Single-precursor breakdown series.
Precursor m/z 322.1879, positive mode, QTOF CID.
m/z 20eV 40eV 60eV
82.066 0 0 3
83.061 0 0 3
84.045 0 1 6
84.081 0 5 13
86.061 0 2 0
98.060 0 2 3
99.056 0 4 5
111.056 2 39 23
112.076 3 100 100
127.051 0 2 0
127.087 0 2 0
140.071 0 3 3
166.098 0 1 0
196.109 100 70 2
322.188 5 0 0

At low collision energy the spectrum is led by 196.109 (C9H14N3O2+); at high energy, 112.076 (C6H10NO+) takes over.
- How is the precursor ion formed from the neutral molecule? [M+H]+
- Assign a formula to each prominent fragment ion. 196.109 C9H14N3O2+, 112.076 C6H10NO+, 111.056 C5H7N2O+, 84.081 C5H10N+
- State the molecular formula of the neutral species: C15H23N5O3
- Suggested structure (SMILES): Cc1nnc(C2CN(Cc3nc(CC(C)C)no3)CC(C)O2)o1
